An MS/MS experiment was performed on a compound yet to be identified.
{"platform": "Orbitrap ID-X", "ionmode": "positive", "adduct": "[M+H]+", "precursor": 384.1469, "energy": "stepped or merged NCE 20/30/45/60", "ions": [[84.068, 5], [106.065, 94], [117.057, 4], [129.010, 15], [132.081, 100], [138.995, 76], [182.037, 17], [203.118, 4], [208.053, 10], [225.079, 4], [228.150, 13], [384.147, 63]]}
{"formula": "C21H22ClN3O2", "smiles": "O=C1Nc2ccccc2CCC1N1CCN(C(=O)c2cccc(Cl)c2)CC1", "name": "3-[4-(3-chlorobenzoyl)piperazin-1-yl]-2,3,4,5-tetrahydro-1H-1-benzazepin-2-one"}
